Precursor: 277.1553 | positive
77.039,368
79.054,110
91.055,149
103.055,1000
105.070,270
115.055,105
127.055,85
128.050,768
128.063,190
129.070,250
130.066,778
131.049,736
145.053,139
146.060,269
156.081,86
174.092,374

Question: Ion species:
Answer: [M+H]+
Question: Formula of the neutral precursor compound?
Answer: C15H20N2O3
Question: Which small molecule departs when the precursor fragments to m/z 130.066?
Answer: C6H13NO3
Question: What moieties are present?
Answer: amide; lactam; benzene ring
Question: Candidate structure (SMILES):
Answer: CCOCC(=O)NCCN1CCc2ccccc2C1=O
Question: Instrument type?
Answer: Bruker timsTOF Pro 2
Question: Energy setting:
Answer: 60 eV
Question: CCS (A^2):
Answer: 164.8
